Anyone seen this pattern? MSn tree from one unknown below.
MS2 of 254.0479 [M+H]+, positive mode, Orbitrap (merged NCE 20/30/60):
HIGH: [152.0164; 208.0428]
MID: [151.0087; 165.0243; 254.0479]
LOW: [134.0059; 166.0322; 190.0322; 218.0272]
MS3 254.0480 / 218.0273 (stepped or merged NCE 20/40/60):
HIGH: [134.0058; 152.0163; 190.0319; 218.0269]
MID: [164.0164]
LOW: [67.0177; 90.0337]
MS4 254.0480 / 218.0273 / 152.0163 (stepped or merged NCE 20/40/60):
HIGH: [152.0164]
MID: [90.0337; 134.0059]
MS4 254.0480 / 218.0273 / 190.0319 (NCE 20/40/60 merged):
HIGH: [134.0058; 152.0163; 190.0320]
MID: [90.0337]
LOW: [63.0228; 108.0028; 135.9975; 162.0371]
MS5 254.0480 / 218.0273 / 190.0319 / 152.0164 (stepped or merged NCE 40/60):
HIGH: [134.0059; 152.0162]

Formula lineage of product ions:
C11H12NO4S+, minus H4O2 gives C11H8NO2S+, minus C4H2O gives C7H6NOS+
C11H12NO4S+, minus H4O2 gives C11H8NO2S+, minus CO gives C10H8NOS+, minus C3H2 gives C7H6NOS+
formula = C11H11NO4S
smiles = CC(O)(Cn1ccc2sccc2c1=O)C(=O)O
